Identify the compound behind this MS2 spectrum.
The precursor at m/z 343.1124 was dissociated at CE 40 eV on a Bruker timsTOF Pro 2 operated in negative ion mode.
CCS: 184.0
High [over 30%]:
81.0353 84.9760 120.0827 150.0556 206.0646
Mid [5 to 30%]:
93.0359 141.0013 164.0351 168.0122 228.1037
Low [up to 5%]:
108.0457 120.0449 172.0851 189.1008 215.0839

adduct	[M-H]-
formula	C18H20N2O3S
smiles	Cc1ccc(C(=O)N2CSCC2C(=O)Nc2cccc(C)c2C)o1
